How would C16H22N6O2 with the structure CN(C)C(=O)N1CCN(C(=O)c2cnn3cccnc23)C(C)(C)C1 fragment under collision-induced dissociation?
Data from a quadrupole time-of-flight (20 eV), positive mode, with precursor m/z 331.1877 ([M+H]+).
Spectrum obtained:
98.097 [3.8] [C6H12N+] 143.118 [3.3] [C7H15N2O+] 146.035 [52.1] [C7H4N3O+] 169.134 [3.0] [C9H17N2O+]
189.077 [30.2] [C9H9N4O+] 242.141 [100.0] [C13H16N5+] 286.130 [4.2] [C14H16N5O2+] 331.188 [14.0] [C16H23N6O2+]
Ion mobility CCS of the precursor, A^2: 174.4
